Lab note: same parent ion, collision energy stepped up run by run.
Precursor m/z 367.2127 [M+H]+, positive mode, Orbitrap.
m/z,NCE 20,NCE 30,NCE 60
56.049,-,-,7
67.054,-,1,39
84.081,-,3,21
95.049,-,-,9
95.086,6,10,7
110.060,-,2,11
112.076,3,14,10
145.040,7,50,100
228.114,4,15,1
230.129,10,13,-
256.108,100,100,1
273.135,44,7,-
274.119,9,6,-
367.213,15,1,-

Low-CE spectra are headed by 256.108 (C14H14N3O2+); high-CE spectra are headed by 145.040 (C8H5N2O+).
1. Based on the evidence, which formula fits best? C21H26N4O2
2. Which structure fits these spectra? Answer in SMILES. O=C(NCCC1=CCCC1)N1CCC(c2nc(-c3ccccc3)no2)CC1
